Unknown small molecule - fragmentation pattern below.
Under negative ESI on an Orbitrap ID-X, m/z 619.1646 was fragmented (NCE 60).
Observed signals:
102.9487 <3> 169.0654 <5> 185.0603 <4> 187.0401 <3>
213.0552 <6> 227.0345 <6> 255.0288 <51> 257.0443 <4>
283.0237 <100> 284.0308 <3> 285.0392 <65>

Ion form [M-H]-; neutral M computed as 619.1646 + 1.0073 = 620.1719.
Candidate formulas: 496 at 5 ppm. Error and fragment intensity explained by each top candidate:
C27H31ClF2N8OS2 0.0 ppm, 100%
C28H34F5N2O2PS2 -0.1 ppm, 100%
C29H32O15 -3.6 ppm, 99%
Parsimony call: C29H32O15 (-3.6 ppm, RDBE 14) beats C27H31ClF2N8OS2, which covers the fragments equally but needs more heteroatom kinds.
The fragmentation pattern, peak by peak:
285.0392 C15H9O6-, loss of C14H22O9
284.0308 C15H8O6-, loss of C14H23O9
283.0237 C15H7O6-, loss of C14H24O9
257.0443 C14H9O5-, loss of C15H22O10
255.0288 C14H7O5-, loss of C15H24O10
Substructures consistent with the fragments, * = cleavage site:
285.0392 *Oc1cc(O)c2c(=O)c(O*)c(-c3ccc(O)cc3)oc2c1
284.0308 *Oc1cc(O)c2c(=O)c(O*)c(-c3ccc(O)cc3)oc2c1
283.0237 *Oc1cc(O)c2c(=O)c(O*)c(-c3ccc(O)cc3)oc2c1
Where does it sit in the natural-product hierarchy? Shikimates and Phenylpropanoids; Flavonoids
Natural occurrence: Epimedium sutchuenense, Dryopteris crassirhizoma
The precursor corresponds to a C29H32O15 species with structure CC(=O)OC1C(C)OC(Oc2c(-c3ccc(O)cc3)oc3cc(OC4OC(C)C(O)C(O)C4O)cc(O)c3c2=O)C(O)C1O.
